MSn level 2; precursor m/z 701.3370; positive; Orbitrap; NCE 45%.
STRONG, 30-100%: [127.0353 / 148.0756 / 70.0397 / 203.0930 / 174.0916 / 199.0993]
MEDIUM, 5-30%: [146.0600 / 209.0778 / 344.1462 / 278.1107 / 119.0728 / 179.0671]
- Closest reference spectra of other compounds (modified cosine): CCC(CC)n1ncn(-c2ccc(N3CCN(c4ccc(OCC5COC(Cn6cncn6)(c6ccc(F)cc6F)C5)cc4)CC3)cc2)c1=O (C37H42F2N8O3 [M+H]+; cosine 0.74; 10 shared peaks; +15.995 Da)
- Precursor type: [M+H]+
- What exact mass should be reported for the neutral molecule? 700.3297
- What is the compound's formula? C37H42F2N8O4
- What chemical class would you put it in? Diazinanes / Piperazines
- Compound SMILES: CCC(C(C)O)n1ncn(-c2ccc(N3CCN(c4ccc(OCC5COC(Cn6cncn6)(c6ccc(F)cc6F)C5)cc4)CC3)cc2)c1=O
- Give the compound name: Posaconazole
